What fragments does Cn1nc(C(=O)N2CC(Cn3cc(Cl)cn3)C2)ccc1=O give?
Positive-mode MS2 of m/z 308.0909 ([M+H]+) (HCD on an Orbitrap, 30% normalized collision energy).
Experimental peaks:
137.034 16 C6H5N2O2+
155.045 17
166.061 11 C7H8N3O2+
173.048 23
206.092 64 C10H12N3O2+
308.089 100
